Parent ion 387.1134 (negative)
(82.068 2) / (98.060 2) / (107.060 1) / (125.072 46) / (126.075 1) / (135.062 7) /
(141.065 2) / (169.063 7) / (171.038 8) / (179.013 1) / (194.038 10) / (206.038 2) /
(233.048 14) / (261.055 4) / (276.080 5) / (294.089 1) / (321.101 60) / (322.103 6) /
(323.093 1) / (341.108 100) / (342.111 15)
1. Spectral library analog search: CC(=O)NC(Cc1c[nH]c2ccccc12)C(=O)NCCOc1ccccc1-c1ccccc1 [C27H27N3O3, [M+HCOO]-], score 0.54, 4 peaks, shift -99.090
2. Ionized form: [M+HCOO]-
3. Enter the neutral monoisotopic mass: 342.1146
4. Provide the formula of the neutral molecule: C16H20ClFN2O3
5. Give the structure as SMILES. CC(C)(C(=O)N1CCCC(O)(C(N)=O)C1)c1ccc(Cl)cc1F
6. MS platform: Bruker timsTOF Pro 2
7. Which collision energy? stepped 20/40/60 eV
8. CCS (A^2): 182.2
